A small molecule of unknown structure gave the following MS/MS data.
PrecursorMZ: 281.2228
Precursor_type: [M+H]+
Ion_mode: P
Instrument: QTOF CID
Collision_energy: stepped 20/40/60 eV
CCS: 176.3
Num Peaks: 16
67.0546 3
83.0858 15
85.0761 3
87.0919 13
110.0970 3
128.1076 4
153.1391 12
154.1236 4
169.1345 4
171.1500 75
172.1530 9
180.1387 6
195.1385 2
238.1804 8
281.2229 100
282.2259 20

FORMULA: C16H28N2O2
NAME: 2-cyclopentyl-1-[4-(2-hydroxycyclopentyl)piperazin-1-yl]ethan-1-one
SMILES: O=C(CC1CCCC1)N1CCN(C2CCCC2O)CC1
